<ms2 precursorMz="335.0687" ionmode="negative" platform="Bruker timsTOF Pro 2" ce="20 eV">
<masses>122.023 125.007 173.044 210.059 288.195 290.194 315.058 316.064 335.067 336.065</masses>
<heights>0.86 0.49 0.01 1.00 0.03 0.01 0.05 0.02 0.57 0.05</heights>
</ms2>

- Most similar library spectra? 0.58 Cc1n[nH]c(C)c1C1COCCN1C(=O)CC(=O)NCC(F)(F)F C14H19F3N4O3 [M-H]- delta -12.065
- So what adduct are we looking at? [M-H]-
- Which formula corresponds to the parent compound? C13H15F3N2O3S
- Assign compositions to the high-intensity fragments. 315.058 C13H13F2N2O3S-, 125.007 C6H5OS-, 122.023 C4H3F3N-
- Observed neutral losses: FH (hydrogen fluoride) to 315.058
- Detected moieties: amide, morpholine, thiophene, trifluoromethyl
- In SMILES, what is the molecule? O=C(CC(=O)N1CCOC(c2cccs2)C1)NCC(F)(F)F
